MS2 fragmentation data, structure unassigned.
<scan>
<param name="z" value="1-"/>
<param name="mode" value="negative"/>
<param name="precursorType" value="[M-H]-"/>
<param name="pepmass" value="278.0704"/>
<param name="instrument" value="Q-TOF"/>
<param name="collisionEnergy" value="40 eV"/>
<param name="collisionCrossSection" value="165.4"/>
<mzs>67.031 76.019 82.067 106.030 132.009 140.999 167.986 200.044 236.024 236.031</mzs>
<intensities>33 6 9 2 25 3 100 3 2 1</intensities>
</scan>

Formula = C13H14ClN3O2
Smiles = CC(C)n1nccc1C(=O)Nc1ccc(O)c(Cl)c1
